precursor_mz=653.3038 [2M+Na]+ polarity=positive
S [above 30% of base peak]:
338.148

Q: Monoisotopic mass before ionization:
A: 315.1583
Q: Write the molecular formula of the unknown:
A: C17H21N3O3
Q: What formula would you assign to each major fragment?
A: 338.148 C17H21N3NaO3+
Q: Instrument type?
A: Bruker timsTOF Pro 2
Q: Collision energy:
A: stepped 20/40/60 eV
Q: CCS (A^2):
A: 261.0
